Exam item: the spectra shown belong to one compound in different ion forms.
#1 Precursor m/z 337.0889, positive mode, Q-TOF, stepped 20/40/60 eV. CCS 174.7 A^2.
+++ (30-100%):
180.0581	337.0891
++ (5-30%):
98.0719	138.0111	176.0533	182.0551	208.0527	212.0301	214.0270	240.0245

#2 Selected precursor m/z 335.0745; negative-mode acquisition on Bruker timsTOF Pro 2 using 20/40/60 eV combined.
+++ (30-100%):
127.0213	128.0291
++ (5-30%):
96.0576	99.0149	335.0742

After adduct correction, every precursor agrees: 336.0816 from 337.0889 as [M+H]+, 336.0818 from 335.0745 as [M-H]-.
Question: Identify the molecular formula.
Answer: C15H17ClN4OS
Question: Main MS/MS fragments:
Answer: from the [M-H]- precursor, 128.0291 C4H6N3S-; 99.0149 C4H5NS-; 96.0576 C4H6N3-
Question: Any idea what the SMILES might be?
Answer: CCc1nnc(SC2CCCN(c3ccccc3Cl)C2=O)[nH]1
Question: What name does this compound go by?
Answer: 1-(2-chlorophenyl)-3-[(5-ethyl-4H-1,2,4-triazol-3-yl)sulfanyl]piperidin-2-one
